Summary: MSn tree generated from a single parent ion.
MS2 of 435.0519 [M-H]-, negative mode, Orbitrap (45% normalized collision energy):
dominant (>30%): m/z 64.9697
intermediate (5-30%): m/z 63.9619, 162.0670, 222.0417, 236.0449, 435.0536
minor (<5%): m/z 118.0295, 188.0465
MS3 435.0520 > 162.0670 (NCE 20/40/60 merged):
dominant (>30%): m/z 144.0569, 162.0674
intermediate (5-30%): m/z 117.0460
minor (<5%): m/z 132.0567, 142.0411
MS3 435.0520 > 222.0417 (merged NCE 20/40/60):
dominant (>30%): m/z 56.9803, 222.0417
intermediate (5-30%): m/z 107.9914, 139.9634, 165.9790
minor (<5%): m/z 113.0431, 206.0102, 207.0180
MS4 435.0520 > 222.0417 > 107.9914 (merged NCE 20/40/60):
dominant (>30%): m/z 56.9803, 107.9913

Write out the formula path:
C19H19N2O4S3- -(C8H7NO4S)-> C11H12NS2-
- Formula: C19H20N2O4S3
- Putative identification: N-[(2H-1,3-BENZODIOXOL-5-YL)METHYL]-4-(4-TERT-BUTYL-1,3-THIAZOL-2-YL)THIOPHENE-2-SULFONAMIDE
- Structure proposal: CC(C)(C)c1csc(-c2csc(S(=O)(=O)NCc3ccc4c(c3)OCO4)c2)n1
